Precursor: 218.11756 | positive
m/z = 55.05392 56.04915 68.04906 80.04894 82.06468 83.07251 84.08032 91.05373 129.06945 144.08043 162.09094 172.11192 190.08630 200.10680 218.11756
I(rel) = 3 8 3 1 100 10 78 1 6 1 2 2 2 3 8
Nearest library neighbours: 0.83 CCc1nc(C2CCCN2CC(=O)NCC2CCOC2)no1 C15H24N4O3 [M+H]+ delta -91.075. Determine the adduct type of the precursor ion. [M+H]+. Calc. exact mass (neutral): 217.1103. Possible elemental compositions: C13H15NO2 (0.0 ppm), C6H15N7S (-3.1 ppm), C8H16ClN5 (+4.0 ppm). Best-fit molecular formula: C13H15NO2. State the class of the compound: Organoheterocyclic compounds / Indolizidines. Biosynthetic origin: Alkaloids > Lysine alkaloids > Quinolizidine alkaloids. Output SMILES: C12=CC(=O)OC13CC(C=C2)N1CCCCC13. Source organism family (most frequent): Phyllanthaceae. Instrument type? Orbitrap ID-X. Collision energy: NCE 45%.
